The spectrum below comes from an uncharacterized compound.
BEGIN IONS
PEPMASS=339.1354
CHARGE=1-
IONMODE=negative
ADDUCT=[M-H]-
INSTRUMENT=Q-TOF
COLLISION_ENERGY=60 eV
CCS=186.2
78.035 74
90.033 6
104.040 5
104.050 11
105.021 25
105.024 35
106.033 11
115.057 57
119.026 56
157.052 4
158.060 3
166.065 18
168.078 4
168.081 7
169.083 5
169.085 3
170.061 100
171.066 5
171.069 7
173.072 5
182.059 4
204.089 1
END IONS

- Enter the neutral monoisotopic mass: 340.1423
- Parent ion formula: C19H19N2O4-
- Identify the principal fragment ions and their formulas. 170.061 C11H8NO-; 119.026 C6H3N2O-; 115.057 C9H7-; 105.024 C6H3NO-; 78.035 C5H4N-
- Assignment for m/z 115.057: C9H7-
- Assign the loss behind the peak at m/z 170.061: C8H11NO3
- Formula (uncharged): C19H20N2O4
- What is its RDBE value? 11
- Groups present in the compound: carboxylic acid; amide; benzene ring; pyridine
- Which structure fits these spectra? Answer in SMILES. O=C(O)c1cccc(C(=O)N(Cc2ccccc2)CC2CCCO2)n1
